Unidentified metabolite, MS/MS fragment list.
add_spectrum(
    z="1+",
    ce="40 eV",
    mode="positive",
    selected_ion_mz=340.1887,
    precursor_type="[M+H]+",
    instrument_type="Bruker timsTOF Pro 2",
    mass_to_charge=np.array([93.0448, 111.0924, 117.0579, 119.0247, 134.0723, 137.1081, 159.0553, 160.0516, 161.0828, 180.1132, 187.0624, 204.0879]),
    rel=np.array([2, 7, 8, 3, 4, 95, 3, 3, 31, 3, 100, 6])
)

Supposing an [M+H]+ ion, M works out to 340.1887 - 1.0073 = 339.1814 Da.
Candidates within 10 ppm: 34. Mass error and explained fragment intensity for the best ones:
C14H22FN7O2 -1.4 ppm, 60%
C17H21N7O +2.0 ppm, 98%
C17H29N3S2 +3.3 ppm, 84%
Peak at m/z 161.0828: consistent with C8H9N4+ from C17H21N7O, impossible for C17H29N3S2.
Fragments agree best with C17H21N7O, which has 11 rings plus double bonds and a +2.0 ppm error.
Fragment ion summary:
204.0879 C9H10N5O+, loss of C8H12N2
187.0624 C9H7N4O+, loss of C8H15N3
161.0828 C8H9N4+, loss of C9H13N3O
160.0516 C8H6N3O+, loss of C9H16N4
137.1081 C8H13N2+, loss of C9H9N5O
134.0723 C7H8N3+, loss of C10H14N4O
119.0247 C6H3N2O+, loss of C11H19N5
111.0924 C6H11N2+, loss of C11H11N5O
Annotation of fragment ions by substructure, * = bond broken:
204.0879 *NC(=O)Nc1ccc(-n2cccn2)nc1
187.0624 *C(=O)Nc1ccc(-n2cccn2)nc1
161.0828 *Nc1ccc(-n2cccn2)nc1
160.0516 *c1ccc(NC(=O)NC(*)C)cn1
ID: C(C)(NC(=O)Nc1ccc(-n2cccn2)nc1)c1c(C)nn(C)c1C  FORMULA: C17H21N7O
